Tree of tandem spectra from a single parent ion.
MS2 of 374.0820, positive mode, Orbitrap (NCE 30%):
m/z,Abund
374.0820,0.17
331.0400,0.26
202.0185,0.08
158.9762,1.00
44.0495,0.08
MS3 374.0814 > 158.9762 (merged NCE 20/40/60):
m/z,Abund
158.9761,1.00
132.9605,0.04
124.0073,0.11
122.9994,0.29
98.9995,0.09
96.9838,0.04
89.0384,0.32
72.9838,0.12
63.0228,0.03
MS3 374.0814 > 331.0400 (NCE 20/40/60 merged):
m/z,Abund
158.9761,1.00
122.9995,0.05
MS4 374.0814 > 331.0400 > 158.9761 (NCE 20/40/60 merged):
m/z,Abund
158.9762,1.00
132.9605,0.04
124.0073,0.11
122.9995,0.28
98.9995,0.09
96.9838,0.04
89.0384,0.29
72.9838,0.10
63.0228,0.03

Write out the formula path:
C19H18Cl2N3O+ -(C12H13N3O)-> C7H5Cl2+
C19H18Cl2N3O+ -(C2H5N)-> C17H13Cl2N2O+ -(C10H8N2O)-> C7H5Cl2+
adduct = [M+H]+
formula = C19H17Cl2N3O
smiles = c1ccc2nc(C3CC(=O)N(C)C3)n(Cc3ccc(Cl)c(Cl)c3)c2c1
